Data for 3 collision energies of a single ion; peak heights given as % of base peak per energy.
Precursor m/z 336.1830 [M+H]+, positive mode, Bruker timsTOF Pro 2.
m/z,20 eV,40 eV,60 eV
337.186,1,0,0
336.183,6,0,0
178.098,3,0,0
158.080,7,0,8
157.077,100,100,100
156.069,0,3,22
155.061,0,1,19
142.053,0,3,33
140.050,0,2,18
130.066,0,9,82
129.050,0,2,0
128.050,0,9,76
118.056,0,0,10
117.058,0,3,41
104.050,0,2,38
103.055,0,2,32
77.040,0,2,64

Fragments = 157.077 C10H9N2+, 156.069 C10H8N2+, 155.061 C10H7N2+, 142.053 C9H6N2+, 140.050 C10H6N+, 130.066 C9H8N+, 128.050 C9H6N+, 117.058 C8H7N+
Formula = C19H21N5O
Name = 2-(morpholin-4-yl)-N-[(1-phenyl-1H-pyrazol-4-yl)methyl]pyridin-3-amine
Smiles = N(Cc1cnn(-c2ccccc2)c1)c1cccnc1N1CCOCC1
